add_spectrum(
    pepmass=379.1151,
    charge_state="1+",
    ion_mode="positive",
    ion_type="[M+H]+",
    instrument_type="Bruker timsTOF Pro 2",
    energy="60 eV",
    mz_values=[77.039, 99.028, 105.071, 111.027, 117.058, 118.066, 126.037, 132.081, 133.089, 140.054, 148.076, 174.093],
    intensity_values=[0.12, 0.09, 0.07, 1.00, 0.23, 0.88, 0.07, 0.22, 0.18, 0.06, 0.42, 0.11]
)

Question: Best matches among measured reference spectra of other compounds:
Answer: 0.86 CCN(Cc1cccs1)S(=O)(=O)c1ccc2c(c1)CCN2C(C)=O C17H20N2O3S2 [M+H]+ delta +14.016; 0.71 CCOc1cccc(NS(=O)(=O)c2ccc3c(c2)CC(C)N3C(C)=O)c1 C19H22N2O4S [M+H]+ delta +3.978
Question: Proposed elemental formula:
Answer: C18H22N2O3S2
Question: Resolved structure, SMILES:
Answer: CC(=O)N1c2ccc(S(=O)(=O)N(C)Cc3sccc3C)cc2CC1C
